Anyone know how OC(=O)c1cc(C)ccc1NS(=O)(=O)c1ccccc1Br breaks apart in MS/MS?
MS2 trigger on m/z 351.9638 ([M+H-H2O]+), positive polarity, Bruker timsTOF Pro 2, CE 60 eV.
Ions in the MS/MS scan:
104.050 (100), 180.081 (86), 208.076 (35), 133.052 (30), 179.073 (26), 78.046 (25), 105.034 (16), 77.039 (13)
CCS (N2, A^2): 165.3
